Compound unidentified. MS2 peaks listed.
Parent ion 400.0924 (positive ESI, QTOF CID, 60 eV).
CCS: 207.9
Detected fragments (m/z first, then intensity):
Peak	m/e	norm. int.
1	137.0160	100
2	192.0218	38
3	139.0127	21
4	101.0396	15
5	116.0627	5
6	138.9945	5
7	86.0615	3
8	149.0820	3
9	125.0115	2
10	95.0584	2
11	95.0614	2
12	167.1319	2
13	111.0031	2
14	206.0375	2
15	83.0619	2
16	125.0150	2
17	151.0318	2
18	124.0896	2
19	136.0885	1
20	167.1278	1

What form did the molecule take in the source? [M+Na]+. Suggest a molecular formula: C19H20ClNO5. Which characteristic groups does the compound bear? carboxylic acid; amide; benzene ring; aryl chloride. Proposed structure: CCOc1cc(C(=O)NC(C)c2cccc(Cl)c2)ccc1OCC(=O)O. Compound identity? 2-(4-{[1-(3-chlorophenyl)ethyl]carbamoyl}-2-ethoxyphenoxy)acetic acid.
